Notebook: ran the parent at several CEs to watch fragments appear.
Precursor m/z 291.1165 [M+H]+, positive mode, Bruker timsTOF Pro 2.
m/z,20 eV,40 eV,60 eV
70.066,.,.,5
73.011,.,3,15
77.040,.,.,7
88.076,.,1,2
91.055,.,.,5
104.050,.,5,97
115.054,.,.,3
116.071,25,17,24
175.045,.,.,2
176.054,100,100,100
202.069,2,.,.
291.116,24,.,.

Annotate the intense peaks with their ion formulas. 176.054 C10H10NS+, 116.071 C5H10NO2+
Assigned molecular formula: C15H18N2O2S
Tentative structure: Cc1nc(-c2ccccc2)sc1C(C)N(C)CC(=O)O
